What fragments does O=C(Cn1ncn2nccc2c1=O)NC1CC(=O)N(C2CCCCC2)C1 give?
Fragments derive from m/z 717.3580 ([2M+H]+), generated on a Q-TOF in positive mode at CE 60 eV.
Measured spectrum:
84.046 | 30.0 (C4H6NO+) / 149.047 | 25.9 (C6H5N4O+) / 166.123 | 100.0 (C10H16NO+) / 177.042 | 35.4 (C7H5N4O2+) / 183.150 | 4.1 (C10H19N2O+) / 194.067 | 3.8 (C7H8N5O2+) / 277.105 | 17.2 (C11H13N6O3+) / 359.184 | 28.1 (C17H23N6O3+)
CCS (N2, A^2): 261.4
